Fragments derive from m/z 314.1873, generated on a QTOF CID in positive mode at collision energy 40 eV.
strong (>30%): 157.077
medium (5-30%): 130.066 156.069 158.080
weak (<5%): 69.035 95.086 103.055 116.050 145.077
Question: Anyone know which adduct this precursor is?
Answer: [M+H]+
Question: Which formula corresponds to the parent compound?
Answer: C18H23N3O2
Question: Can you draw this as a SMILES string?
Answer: CC(C)C1OCCC1C(=O)NCc1nccn1-c1ccccc1
Question: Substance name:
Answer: N-[(1-phenyl-1H-imidazol-2-yl)methyl]-2-(propan-2-yl)oxolane-3-carboxamide
